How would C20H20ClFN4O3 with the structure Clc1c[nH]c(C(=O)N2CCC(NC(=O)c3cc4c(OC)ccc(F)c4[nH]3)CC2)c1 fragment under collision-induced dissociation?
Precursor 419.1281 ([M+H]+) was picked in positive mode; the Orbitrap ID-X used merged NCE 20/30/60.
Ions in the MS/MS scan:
55.0543:12 <C4H7+> | 56.0495:17 <C3H6N+> | 84.0808:58 <C5H10N+> | 101.1074:12 <C5H13N2+> | 127.0865:13 <C6H11N2O+> | 127.9898:9 <C5H3ClNO+> | 137.0398:17 | 151.0429:3 | 153.0658:6 <C7H9N2O2+> | 164.0508:39 <C9H7FNO+> | 166.0663:6 <C9H9FNO+> | 178.0663:4 | 179.0380:11 | 182.0615:7 | 192.0455:100 <C10H7FNO2+> | 210.0792:6 <C10H13ClN3+> | 211.0633:7 <C10H12ClN2O+> | 254.0689:7 <C11H13ClN3O2+> | 292.1456:76 <C15H19FN3O2+> | 318.1246:19 <C16H17FN3O3+>
